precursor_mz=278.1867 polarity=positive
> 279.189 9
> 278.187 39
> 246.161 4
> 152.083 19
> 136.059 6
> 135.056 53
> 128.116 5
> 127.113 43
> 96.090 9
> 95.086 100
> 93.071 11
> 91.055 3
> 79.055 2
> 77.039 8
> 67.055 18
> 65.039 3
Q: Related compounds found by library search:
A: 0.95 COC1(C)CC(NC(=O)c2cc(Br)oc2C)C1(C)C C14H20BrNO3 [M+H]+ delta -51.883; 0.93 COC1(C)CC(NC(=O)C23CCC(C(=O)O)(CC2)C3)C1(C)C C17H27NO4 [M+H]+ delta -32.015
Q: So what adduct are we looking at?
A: [M+H]+
Q: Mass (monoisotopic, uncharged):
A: 277.1790
Q: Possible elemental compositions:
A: C8H23N9S (-1.0 ppm), C15H23N3O2 (+1.4 ppm), C10H24ClN7 (+4.5 ppm), C13H28NO3P (-4.5 ppm), C8H20FN9O (+7.0 ppm); 7 CHNOPSFCl formulas within 10 ppm
Q: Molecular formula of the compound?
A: C15H23N3O2
Q: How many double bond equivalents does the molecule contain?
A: 6
Q: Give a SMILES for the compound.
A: COC1(C)CC(NC(=O)c2n[nH]c3c2CCC3)C1(C)C
Q: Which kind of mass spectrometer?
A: Bruker timsTOF Pro 2
Q: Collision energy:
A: 20/40/60 eV combined
Q: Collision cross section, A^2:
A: 169.4
